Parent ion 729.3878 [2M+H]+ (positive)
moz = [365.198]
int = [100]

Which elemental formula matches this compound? C21H24N4O2
Peak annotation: 365.198 C21H25N4O2+
Instrument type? Bruker timsTOF Pro 2
Which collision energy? 60 eV
CCS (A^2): 290.1
